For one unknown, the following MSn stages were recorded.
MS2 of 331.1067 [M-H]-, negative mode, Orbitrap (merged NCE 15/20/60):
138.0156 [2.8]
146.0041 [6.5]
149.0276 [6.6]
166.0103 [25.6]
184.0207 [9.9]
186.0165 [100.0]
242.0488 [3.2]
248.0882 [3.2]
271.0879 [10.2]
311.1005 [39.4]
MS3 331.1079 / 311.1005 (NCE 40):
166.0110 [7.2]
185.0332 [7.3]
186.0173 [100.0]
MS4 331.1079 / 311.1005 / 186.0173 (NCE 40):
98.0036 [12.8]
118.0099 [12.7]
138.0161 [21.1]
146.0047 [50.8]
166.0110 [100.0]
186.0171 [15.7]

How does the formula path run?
C15H15F4N2O2-, minus FH gives C15H14F3N2O2-, minus C7H11NO gives C8H3F3NO-
1. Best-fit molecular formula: C15H16F4N2O2
2. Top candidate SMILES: NC(=O)C1(CNC(=O)C(F)(F)c2c(F)cccc2F)CCCC1
